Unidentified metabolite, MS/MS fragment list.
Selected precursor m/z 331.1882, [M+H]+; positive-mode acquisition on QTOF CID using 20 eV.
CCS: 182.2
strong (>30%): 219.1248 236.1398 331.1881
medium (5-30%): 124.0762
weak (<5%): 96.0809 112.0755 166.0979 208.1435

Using [M+H]+, the arithmetic 331.1882 - 1.0073 gives 330.1809 Da for M.
We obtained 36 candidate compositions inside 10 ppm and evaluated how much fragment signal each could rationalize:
C16H22N6O2 +1.5 ppm, 100%
C11H23ClN10 +4.1 ppm, 100%
C15H26N2O6 +5.6 ppm, 100%
Both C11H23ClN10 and C16H22N6O2 rationalize the MS/MS pattern to the same extent, and the correct formula is C16H22N6O2 (+1.5 ppm, RDBE 9).
My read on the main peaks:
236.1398 C12H18N3O2+, loss of C4H5N3
219.1248 C11H15N4O+, loss of C5H8N2O
124.0762 C7H10NO+, loss of C9H13N5O
96.0809 C6H10N+, loss of C10H13N5O2
Matched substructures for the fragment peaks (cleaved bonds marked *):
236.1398 *C(=O)C1CCN(Cc2noc(CCC)n2)CC1
219.1248 *CN1CCC(C(=O)Nc2ncccn2)CC1
124.0762 *CN1CCC(C(*)=O)CC1
96.0809 *CN1CCC(*)CC1
The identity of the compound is CCCc1nc(CN2CCC(C(=O)Nc3ncccn3)CC2)no1, formula C16H22N6O2.
